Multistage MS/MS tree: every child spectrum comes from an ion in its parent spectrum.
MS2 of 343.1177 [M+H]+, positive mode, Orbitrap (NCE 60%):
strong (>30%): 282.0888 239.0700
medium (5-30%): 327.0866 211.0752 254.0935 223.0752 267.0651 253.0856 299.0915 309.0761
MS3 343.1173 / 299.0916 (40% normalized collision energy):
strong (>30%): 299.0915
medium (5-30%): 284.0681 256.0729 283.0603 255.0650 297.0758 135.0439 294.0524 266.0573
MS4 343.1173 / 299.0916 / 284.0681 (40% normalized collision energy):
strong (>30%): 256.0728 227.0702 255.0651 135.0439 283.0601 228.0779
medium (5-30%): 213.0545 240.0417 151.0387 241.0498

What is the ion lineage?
C19H19O6+, minus C2H4O gives C17H15O5+, minus CH3 gives C16H12O5+
Question: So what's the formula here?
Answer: C19H18O6
Question: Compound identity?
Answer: Tetramethylkaempferol
Question: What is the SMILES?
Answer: COc1ccc(-c2oc3cc(OC)cc(OC)c3c(=O)c2OC)cc1
Question: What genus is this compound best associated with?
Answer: Kaempferia
